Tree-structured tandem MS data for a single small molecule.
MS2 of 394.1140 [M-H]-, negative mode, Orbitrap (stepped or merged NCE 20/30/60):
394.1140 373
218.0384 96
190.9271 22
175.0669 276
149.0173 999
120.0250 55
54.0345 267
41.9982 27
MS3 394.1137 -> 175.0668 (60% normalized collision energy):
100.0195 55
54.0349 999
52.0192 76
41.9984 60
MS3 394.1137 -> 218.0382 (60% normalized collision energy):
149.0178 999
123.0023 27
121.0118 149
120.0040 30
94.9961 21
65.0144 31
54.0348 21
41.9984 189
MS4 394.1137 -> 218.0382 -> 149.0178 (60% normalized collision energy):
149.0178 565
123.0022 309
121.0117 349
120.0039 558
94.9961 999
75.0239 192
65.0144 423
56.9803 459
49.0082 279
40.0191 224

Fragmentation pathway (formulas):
C20H17FN5OS- -(C10H9N3OS)-> C10H8FN2-
C20H17FN5OS- -(C10H9FN2)-> C10H8N3OS- -(C3H3NO)-> C7H5N2S-
FORMULA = C20H18FN5OS
SMILES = Cn1nc(-c2ccc(F)cc2)cc1C(=O)NCCn1ccc(-c2ccsc2)n1
